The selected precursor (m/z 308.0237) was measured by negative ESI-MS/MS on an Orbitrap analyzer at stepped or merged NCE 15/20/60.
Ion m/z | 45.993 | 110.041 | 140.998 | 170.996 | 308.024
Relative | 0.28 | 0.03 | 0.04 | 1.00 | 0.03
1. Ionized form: [M-H]-
2. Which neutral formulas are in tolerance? C8H18Cl2FN3S2 (+2.1 ppm), C13H9ClFN3O3 (-2.2 ppm), C14H13ClNO3P (-3.8 ppm), C6H14ClF2N5OS2 (+4.3 ppm); 35 CHNOPSFCl formulas within 5 ppm
3. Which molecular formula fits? C13H9ClFN3O3
4. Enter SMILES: O=C(Nc1ccc(F)cc1)Nc1ccc(Cl)c([N+](=O)[O-])c1
5. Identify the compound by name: DTHIB
